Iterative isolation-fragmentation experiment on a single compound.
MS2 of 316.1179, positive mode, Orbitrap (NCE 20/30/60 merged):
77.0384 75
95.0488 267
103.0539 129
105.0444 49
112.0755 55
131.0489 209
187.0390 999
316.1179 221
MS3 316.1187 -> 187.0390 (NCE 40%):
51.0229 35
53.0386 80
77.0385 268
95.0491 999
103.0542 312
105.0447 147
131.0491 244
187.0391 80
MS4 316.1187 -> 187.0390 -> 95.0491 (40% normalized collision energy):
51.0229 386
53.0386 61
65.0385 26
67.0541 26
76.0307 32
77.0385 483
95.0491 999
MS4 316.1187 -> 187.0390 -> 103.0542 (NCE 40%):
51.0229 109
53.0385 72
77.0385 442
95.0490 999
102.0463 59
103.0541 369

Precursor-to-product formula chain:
C17H18NO5+ -(C6H11NO2)-> C11H7O3+ -(C5O2)-> C6H7O+
- Adduct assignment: [M+H]+
- Determine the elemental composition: C17H17NO5
- Structure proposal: O=C(O)C1CCN(C(=O)c2ccc(Oc3ccccc3)o2)CC1
